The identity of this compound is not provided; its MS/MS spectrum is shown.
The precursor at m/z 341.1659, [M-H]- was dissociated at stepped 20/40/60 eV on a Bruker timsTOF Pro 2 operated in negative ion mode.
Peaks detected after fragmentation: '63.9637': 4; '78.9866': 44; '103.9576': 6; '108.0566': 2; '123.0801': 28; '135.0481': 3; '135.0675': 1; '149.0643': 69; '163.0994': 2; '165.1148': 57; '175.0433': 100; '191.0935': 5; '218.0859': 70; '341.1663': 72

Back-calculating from [M-H]-, 341.1659 + 1.0073 yields a neutral mass of 342.1732 Da.
Formula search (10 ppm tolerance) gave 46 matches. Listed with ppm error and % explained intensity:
C15H26N4O3S +1.8 ppm, 100%
C13H31N2O4PS -3.0 ppm, 100%
C14H31ClN2O3S -3.6 ppm, 93%
Tied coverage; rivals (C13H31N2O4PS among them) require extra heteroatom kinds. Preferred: C15H26N4O3S, +1.8 ppm, RDBE 5.
Main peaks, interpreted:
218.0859 C9H16NO3S-, loss of C6H9N3
191.0935 C9H11N4O-, loss of C6H14O2S
175.0433 C7H11O3S-, loss of C8H14N4
165.1148 C8H13N4-, loss of C7H12O3S
149.0643 C6H13O2S-, loss of C9H12N4O
103.9576 C2O3S-, loss of C13H25N4
78.9866 CH3O2S-, loss of C14H22N4O
63.9637 O2S-, loss of C15H25N4O
Here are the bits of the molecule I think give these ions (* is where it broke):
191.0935 *C(=O)N1CCn2c(nnc2C(C)C)C1
175.0433 *C(=O)CS(=O)(=O)CCC(C)C
165.1148 *N1CCn2c(nnc2C(C)C)C1
149.0643 *CS(=O)(=O)CCC(C)C
Correct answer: CC(C)CCS(=O)(=O)CC(=O)N1CCn2c(nnc2C(C)C)C1 with formula C15H26N4O3S
